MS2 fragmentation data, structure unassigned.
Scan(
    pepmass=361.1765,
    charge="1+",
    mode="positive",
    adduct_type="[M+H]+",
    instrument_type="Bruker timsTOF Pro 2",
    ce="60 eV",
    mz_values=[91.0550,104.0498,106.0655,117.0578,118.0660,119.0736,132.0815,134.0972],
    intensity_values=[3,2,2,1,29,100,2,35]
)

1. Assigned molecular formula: C19H24N2O5
2. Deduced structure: CCc1ccccc1N1CC(C(=O)N2CCOC(CC(=O)O)C2)CC1=O
